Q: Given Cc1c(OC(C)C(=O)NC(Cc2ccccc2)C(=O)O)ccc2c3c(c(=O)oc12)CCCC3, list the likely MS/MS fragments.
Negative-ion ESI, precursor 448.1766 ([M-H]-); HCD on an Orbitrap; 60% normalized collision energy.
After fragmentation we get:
[201.055, 12]
[229.086, 100]
